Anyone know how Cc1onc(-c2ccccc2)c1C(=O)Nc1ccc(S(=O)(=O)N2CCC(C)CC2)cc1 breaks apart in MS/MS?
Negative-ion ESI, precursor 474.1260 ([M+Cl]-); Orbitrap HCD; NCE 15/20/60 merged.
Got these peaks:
MZ,Abundance,Annotation
82.0292,25,C4H4NO-
107.0369,16,
116.0499,16,C8H6N-
155.0037,62,
158.0602,31,
253.1006,34,
276.0893,21,
438.1492,100,
